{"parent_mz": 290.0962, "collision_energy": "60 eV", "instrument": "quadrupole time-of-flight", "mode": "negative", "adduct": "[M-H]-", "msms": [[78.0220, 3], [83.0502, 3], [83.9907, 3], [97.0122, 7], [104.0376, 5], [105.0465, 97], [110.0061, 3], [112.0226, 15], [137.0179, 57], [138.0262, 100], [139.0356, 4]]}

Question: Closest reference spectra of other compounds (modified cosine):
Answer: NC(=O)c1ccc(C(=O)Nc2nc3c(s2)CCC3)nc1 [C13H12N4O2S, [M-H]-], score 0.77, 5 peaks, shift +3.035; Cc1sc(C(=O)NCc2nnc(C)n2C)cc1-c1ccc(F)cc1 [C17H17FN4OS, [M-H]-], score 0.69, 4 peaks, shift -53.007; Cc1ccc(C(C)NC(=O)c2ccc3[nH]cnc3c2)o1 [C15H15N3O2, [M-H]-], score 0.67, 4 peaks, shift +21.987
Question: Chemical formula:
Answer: C14H17N3O2S
Question: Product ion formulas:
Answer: 138.0262 C6H6N2S-, 137.0179 C6H5N2S-, 105.0465 C6H5N2-
Question: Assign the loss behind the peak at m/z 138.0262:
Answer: C8H10NO2
Question: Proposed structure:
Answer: Cc1noc(C)c1CCC(=O)Nc1nc2c(s1)CCC2
